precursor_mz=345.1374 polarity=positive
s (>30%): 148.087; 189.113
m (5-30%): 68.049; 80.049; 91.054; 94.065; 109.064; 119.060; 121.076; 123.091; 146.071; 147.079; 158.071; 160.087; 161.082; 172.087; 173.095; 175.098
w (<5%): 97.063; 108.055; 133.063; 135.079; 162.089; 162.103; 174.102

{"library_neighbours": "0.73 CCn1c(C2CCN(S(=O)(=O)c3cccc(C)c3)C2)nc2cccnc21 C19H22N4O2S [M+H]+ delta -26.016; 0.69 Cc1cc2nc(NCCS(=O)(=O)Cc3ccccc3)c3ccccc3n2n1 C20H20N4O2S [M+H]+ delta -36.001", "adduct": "[M+H]+", "neutral_mass": "344.1307", "formula": "C17H20N4O2S", "rdbe": "10", "smiles": "Cc1cccc(S(=O)(=O)NCCCc2cnc3cc(C)nn3c2)c1", "instrument": "Orbitrap ID-X", "collision_energy": "NCE 60"}
